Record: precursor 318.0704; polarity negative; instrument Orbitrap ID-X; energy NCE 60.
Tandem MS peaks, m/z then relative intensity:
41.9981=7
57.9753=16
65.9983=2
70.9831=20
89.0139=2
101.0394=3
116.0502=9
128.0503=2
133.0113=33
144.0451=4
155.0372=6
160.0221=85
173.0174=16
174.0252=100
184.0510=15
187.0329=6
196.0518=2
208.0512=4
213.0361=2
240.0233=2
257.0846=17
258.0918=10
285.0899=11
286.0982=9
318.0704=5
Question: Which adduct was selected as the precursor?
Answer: [M-H]-
Question: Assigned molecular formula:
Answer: C18H13N3OS
Question: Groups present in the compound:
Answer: benzene ring, pyrazole, thiazole
Question: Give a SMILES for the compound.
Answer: O=c1cc(-c2ccccc2)[nH]n1-c1nc(-c2ccccc2)cs1
